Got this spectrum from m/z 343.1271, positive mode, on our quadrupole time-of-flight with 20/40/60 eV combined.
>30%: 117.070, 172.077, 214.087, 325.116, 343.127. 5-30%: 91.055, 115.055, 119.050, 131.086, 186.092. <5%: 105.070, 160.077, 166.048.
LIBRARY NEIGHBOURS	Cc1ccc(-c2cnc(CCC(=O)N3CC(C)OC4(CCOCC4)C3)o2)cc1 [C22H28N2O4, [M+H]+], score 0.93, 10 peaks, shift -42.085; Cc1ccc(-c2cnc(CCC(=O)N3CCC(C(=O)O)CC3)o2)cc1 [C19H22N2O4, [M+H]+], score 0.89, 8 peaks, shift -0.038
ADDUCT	[M+H]+
FORMULA	C16H17F3N2O3
FRAGMENTS	325.116 C16H16F3N2O2+; 91.055 C7H7+
NEUTRAL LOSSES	H2O (water) to 325.116
GROUPS	amide, alcohol, benzene ring, trifluoromethyl
SMILES	Cc1ccc(-c2cnc(CCC(=O)NCC(O)C(F)(F)F)o2)cc1
